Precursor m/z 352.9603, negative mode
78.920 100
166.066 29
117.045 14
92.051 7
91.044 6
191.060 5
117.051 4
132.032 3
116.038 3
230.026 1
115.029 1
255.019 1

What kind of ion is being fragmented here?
[M-H]-
Formula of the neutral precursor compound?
C13H11BrN2O3S
What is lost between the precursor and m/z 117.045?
C6H5BrO3S
Give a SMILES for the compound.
NC(=O)c1ccccc1NS(=O)(=O)c1ccccc1Br
MS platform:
Bruker timsTOF Pro 2
Collision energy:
60 eV
Collision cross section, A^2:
163.7
